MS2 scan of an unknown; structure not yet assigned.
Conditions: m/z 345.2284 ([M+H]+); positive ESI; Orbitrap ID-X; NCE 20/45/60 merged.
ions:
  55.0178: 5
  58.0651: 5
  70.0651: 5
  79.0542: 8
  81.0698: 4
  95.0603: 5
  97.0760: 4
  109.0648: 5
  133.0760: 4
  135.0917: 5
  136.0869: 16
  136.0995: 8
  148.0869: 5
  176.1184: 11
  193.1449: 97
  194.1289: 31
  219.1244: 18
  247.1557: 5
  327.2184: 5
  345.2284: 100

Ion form [M+H]+; neutral M computed as 345.2284 - 1.0073 = 344.2211.
My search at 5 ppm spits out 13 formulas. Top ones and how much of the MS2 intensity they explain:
C19H28N4O2 -0.3 ppm, 100%
C14H29ClN8 +2.2 ppm, 86%
C16H29FN4O3 -3.6 ppm, 82%
C12H25FN10O +4.2 ppm, 91%
m/z 327.2184 -> C19H27N4O+ (from C19H28N4O2); no match within C12H25FN10O.
With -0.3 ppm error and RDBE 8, C19H28N4O2 fits the fragments better than the alternatives.
Explained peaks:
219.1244 C11H15N4O+, loss of C8H14O
193.1449 C10H17N4+, loss of C9H12O2
176.1184 C10H14N3+, loss of C9H15NO2
136.0995 C8H12N2+, loss of C11H17N2O2
136.0869 C7H10N3+, loss of C12H19NO2
95.0603 C5H7N2+, loss of C14H22N2O2
79.0542 C6H7+, loss of C13H22N4O2
Observed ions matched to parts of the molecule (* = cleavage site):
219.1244 *C(=O)Nc1cc(N2CCN(C)CC2)ccn1
193.1449 *Nc1cc(N2CCN(C)CC2)ccn1
176.1184 *c1cc(N2CCN(C)CC2)ccn1
95.0603 *Nc1cc(*)ccn1
Candidate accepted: CN1CCN(c2ccnc(NC(=O)C3CC3C3CCOCC3)c2)CC1, C19H28N4O2.
The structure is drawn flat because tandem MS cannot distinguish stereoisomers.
